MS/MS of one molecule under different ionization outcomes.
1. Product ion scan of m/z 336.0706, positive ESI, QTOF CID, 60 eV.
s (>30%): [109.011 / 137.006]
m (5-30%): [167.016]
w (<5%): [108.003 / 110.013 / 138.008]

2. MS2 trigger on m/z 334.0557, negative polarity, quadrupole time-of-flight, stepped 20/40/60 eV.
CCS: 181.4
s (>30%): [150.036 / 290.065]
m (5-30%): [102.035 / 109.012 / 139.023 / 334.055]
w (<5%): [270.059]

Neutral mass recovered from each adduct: 335.0633 from 336.0706 as [M+H]+; 335.0630 from 334.0557 as [M-H]-.
formula: C16H14FNO4S
fragments: from the [M+H]+ precursor, 167.016 C8H7O2S+, 137.006 C7H5OS+
smiles: C(=O)(Nc1ccc(CC(=O)O)c(F)c1)c1cc2c(s1)CCOC2
